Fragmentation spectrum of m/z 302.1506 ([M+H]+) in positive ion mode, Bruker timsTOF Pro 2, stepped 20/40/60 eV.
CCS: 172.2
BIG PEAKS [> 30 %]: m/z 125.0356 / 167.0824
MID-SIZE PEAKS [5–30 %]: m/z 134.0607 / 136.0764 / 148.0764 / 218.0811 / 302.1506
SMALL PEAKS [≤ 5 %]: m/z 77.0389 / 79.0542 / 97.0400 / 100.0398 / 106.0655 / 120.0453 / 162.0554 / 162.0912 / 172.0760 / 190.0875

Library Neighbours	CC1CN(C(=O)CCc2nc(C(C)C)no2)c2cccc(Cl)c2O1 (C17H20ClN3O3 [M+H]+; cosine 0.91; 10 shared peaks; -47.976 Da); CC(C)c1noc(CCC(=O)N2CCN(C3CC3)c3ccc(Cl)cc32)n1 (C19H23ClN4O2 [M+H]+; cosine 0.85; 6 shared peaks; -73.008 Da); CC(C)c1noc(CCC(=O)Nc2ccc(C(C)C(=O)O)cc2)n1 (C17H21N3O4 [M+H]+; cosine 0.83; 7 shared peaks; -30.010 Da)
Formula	C16H19N3O3
Smiles	CC(C)c1noc(CCC(=O)N2CCOc3ccccc32)n1
